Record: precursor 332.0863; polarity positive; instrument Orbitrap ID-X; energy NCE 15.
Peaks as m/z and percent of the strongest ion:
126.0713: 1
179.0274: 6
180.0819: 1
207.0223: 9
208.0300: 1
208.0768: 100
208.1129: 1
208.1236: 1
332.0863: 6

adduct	[M+H]+
formula	C16H14FN3O2S
fragments	207.0223 C9H7N2O2S+; 179.0274 C8H7N2OS+
groups	amide; benzene ring; thiophene; aryl fluoride
smiles	CN(C(=O)CCc1nc(-c2cccs2)no1)c1ccccc1F
